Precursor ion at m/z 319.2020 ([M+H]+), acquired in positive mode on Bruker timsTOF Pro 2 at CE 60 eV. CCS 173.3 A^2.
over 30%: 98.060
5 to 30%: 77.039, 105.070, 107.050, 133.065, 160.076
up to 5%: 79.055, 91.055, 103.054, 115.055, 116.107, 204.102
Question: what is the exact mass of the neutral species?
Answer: 318.1943
Question: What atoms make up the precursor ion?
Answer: C18H27N2O3+
Question: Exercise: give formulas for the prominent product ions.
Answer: 160.076 C10H10NO+; 133.065 C9H9O+; 107.050 C7H7O+; 105.070 C8H9+; 98.060 C5H8NO+
Question: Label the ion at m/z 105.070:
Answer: C8H9+
Question: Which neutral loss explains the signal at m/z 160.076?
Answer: C8H17NO2
Question: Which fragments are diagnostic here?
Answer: 77.039 = phenyl
Question: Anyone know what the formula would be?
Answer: C18H26N2O3
Question: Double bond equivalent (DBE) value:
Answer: 7
Question: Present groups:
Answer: amide; tertiary amine; benzene ring; morpholine
Question: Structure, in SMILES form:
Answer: CC1(C)CN(CCNC(=O)C2COc3ccccc3C2)CCO1
Question: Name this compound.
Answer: N-[2-(2,2-dimethylmorpholin-4-yl)ethyl]-3,4-dihydro-2H-1-benzopyran-3-carboxamide
